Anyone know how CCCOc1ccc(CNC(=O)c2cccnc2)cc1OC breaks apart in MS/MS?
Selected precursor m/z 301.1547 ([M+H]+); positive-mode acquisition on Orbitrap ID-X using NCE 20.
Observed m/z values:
large (30-100%): 137.0597 [C8H9O2+],301.1550 [C17H21N2O3+]
medium (5-30%): 123.0552 [C6H7N2O+],179.1068 [C11H15O2+],194.1177 [C11H16NO2+],259.1080 [C14H15N2O3+]
small (0-5%): 106.0286 [C6H4NO+],108.0443 [C6H6NO+],135.0551 [C7H7N2O+]
